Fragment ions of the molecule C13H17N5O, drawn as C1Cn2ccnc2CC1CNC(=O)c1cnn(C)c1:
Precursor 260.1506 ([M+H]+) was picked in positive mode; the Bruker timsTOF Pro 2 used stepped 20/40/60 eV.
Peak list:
strong (>30%): 109.040 [C5H5N2O+] 260.151 [C13H18N5O+]
medium (5-30%): 135.092 [C8H11N2+] 121.077 [C7H9N2+] 242.141 [C13H16N5+] 119.061 [C7H7N2+]
weak (<5%): 81.046 [C4H5N2+] 120.068 [C7H8N2+] 107.061 [C6H7N2+] 106.053 [C6H6N2+] 178.098 [C9H12N3O+]
